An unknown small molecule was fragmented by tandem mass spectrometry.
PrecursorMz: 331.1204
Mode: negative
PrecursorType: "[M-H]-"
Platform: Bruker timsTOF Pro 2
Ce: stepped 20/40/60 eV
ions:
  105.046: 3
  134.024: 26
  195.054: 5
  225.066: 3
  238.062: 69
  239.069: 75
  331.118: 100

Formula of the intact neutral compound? C19H16N4O2. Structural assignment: Cn1cc(C#N)cc1C(=O)Nc1cccc(OCc2ccncc2)c1. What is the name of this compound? 4-cyano-1-methyl-N-{3-[(pyridin-4-yl)methoxy]phenyl}-1H-pyrrole-2-carboxamide.
